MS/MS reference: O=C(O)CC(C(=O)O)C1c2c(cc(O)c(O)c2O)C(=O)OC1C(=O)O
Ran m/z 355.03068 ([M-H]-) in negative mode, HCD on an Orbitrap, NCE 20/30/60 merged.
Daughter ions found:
over 30%:
205.05034 249.04023 337.01950
5 to 30%:
133.06525 149.02362 151.03940 161.06041 163.03955 164.04695 179.07076 193.01361 355.02972
